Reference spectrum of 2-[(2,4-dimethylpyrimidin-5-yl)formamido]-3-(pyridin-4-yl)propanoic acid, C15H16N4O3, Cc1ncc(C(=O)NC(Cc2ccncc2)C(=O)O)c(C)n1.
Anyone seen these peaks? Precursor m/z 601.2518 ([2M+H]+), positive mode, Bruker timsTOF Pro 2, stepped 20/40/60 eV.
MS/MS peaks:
	135.0551=13 [C7H7N2O+]
	150.0561=70 [C8H8NO2+]
	152.0835=6 [C7H10N3O+]
	301.1296=100 [C15H17N4O3+]
CCS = 229.8
